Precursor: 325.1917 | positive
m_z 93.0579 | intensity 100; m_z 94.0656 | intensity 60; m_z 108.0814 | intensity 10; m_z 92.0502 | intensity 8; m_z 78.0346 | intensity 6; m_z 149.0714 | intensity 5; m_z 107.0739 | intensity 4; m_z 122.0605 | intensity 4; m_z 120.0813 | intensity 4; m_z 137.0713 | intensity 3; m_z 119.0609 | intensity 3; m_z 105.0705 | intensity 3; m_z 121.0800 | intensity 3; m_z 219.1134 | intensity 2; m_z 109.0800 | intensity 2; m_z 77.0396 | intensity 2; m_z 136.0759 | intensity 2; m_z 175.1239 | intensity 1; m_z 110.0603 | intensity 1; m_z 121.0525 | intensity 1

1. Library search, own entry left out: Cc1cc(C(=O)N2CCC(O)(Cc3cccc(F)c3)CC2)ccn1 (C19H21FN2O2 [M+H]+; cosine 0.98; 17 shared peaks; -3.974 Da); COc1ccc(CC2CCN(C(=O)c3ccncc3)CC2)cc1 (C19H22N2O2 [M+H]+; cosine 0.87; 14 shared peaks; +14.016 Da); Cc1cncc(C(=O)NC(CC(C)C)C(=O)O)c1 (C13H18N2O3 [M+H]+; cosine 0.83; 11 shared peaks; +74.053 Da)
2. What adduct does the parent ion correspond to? [M+H]+
3. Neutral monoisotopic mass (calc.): 324.1838
4. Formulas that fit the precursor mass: C20H24N2O2 (+2.0 ppm), C10H25FN8OS (-3.6 ppm), C15H22F2N6 (-9.2 ppm); 27 CHNOPSFCl formulas within 10 ppm
5. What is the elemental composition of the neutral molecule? C20H24N2O2
6. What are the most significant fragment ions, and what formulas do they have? 94.0656 C6H8N+, 93.0579 C6H7N+, 92.0502 C6H6N+
7. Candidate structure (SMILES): Cc1cccc(CC2(O)CCN(C(=O)c3ccnc(C)c3)CC2)c1
8. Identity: 4-[(3-methylphenyl)methyl]-1-(2-methylpyridine-4-carbonyl)piperidin-4-ol
9. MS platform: Bruker timsTOF Pro 2
10. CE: 60 eV
11. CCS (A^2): 191.7
